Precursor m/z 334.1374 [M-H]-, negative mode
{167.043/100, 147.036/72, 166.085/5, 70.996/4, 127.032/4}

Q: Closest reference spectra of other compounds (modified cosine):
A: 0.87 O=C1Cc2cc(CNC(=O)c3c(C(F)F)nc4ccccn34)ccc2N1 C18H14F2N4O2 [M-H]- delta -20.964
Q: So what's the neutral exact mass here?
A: 335.1445
Q: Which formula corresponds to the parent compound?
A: C17H19F2N3O2
Q: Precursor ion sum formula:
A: C17H18F2N3O2-
Q: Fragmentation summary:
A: 167.043 C8H5F2N2-; 147.036 C8H4FN2-
Q: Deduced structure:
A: O=C(NCC1(C2(O)CCC2)CC1)c1c(C(F)F)nc2ccccn12
Q: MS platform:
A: Bruker timsTOF Pro 2
Q: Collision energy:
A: 40 eV
Q: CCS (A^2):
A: 184.4
